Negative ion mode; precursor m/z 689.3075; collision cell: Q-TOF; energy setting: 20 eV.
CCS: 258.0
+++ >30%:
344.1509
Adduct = [2M-H]-
Formula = C19H23NO5
Fragments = 344.1509 C19H22NO5-
Smiles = Cc1cc2occ(CC(=O)N(CC(=O)O)C3CCOCC3)c2cc1C
